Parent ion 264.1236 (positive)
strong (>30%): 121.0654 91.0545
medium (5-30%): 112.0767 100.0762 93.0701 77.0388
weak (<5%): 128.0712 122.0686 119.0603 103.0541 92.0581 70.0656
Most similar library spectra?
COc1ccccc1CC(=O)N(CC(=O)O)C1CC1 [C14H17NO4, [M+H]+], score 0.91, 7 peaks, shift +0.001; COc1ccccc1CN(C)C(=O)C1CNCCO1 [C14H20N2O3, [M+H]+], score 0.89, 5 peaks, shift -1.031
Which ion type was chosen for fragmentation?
[M+H]+
Possible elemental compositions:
C14H17NO4 (+2.1 ppm), C8H18N5O3P (+6.1 ppm), C12H14FN5O (-7.3 ppm); 15 CHNOPSFCl formulas within 10 ppm
From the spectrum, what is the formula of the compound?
C14H17NO4
Formula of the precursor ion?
C14H18NO4+
Moieties:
carboxylic acid; amide; benzene ring; pyrrolidine
In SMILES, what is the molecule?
Cc1ccc(OCC(=O)N2CCCC2C(=O)O)cc1
MS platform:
Bruker timsTOF Pro 2
Collision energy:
40 eV
